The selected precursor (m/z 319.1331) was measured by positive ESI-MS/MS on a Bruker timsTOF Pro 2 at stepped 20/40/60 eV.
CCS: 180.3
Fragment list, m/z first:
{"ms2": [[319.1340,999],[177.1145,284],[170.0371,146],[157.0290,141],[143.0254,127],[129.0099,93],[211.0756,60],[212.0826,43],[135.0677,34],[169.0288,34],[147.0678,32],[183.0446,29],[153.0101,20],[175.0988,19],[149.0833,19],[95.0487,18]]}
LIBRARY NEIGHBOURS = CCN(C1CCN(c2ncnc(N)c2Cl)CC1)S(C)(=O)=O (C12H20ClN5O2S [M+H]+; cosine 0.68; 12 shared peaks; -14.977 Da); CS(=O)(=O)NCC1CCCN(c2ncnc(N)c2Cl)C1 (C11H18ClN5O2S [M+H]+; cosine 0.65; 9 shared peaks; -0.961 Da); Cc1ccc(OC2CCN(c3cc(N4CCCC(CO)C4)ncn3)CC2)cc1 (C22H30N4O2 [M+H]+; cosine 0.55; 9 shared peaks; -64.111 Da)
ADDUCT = [M+H]+
FORMULA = C16H19ClN4O
SMILES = Cc1ccc(OC2CCN(c3ncnc(N)c3Cl)CC2)cc1
